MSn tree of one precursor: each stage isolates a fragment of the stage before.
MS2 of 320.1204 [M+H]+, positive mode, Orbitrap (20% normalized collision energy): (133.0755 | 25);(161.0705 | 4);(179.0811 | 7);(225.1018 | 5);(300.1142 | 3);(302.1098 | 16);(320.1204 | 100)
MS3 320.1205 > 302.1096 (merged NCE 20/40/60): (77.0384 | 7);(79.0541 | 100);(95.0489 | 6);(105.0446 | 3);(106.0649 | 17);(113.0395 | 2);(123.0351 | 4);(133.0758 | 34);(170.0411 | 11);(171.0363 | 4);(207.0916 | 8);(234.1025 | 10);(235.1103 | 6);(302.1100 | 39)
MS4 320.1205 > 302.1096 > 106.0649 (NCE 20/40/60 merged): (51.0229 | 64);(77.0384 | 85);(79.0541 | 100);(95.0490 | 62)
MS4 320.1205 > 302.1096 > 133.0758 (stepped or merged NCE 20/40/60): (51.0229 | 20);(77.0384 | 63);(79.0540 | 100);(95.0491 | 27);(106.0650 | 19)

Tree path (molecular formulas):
C16H16F2N3O2+ -(H2O)-> C16H14F2N3O+ -(C8H5F2NO)-> C8H9N2+
Molecular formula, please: C16H15F2N3O2. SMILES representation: FC(F)Oc1cccc(NC(=O)c2ncnc3c2CCCC3)c1.
